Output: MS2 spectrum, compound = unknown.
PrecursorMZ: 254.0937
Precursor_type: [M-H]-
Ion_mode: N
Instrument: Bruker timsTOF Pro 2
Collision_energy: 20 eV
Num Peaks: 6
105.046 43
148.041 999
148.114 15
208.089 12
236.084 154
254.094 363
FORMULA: C14H13N3O2
NAME: 4-cyano-N-(2-hydroxy-6-methylphenyl)-1-methyl-1H-pyrrole-2-carboxamide
SMILES: Cc1cccc(O)c1NC(=O)c1cc(C#N)cn1C
